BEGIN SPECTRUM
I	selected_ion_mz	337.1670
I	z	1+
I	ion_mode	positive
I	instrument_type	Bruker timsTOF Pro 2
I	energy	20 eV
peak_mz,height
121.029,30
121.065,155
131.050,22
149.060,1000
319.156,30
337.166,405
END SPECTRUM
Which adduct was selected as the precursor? [M+H]+. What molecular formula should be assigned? C19H20N4O2. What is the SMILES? CCOc1ccccc1C(=O)Nc1ccccc1-c1nncn1CC. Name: 2-ethoxy-N-[2-(4-ethyl-4H-1,2,4-triazol-3-yl)phenyl]benzamide.
